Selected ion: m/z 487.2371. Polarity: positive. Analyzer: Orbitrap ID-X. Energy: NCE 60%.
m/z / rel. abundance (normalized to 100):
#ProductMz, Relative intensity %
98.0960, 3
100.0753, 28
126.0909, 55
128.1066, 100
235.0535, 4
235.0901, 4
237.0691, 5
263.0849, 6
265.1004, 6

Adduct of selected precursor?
[M+H]+
Deduce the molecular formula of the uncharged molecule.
C25H34N4O4S
Top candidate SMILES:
COc1ccc(C)cc1NC(=O)CSc1nc(=O)n(CCCN2CCOCC2)c2c1CCCC2
